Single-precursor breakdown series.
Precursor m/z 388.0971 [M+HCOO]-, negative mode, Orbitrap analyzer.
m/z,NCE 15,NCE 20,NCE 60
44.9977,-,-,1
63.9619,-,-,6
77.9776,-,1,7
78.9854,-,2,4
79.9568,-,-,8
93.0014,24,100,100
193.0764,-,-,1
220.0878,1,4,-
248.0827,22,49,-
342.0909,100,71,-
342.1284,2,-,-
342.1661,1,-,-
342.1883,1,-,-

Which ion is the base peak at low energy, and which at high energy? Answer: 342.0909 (C17H16N3O3S-) and 93.0014 (C2H5O2S-), respectively.
fragments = 342.0909 C17H16N3O3S-; 248.0827 C15H10N3O-; 93.0014 C2H5O2S-
formula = C17H17N3O3S
smiles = CS(=O)(=O)CC(=O)NCc1ccc(-n2cnc3ccccc32)cc1
